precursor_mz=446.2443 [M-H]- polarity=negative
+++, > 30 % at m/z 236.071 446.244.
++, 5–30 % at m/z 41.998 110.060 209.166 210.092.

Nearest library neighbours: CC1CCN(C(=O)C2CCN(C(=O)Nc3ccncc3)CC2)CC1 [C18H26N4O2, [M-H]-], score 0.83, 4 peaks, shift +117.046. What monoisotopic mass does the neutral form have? 447.2522. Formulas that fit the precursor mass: C17H39F2N5O2S2 (+0.6 ppm), C27H33N3O3 (-1.4 ppm), C18H35FN7O3P (-1.6 ppm), C14H32F3N9O4 (-3.0 ppm), C22H36F3N3OS (-3.4 ppm); 43 CHNOPSFCl formulas within 5 ppm. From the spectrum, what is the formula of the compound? C27H33N3O3. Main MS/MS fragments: 236.071 C15H10NO2-, 210.092 C14H12NO-, 209.166 C12H21N2O-, 110.060 C6H8NO-, 41.998 CNO-. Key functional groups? amide, urea, benzene ring, piperidine. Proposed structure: CC1CCN(C(=O)C2CCN(C(=O)Nc3cccc(-c4ccc5c(c4)CCO5)c3)CC2)CC1. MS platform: Orbitrap ID-X. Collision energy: merged NCE 20/45/60.
